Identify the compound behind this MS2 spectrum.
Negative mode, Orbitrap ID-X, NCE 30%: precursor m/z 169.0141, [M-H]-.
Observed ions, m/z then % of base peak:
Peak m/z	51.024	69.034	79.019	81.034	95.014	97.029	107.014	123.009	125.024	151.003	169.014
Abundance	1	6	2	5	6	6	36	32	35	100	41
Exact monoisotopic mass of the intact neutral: 170.0215
Formula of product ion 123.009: C6H3O3-
What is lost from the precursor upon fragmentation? H2O (water) to 151.003; CO2 (carbon dioxide) to 125.024; CH2O2 (formic acid (or H2O + CO)) to 123.009
Determine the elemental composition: C7H6O5
Name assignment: 2,3,4-TRIHYDROXYBENZOIC ACID
Q: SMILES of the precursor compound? O=C(O)c1ccc(O)c(O)c1O
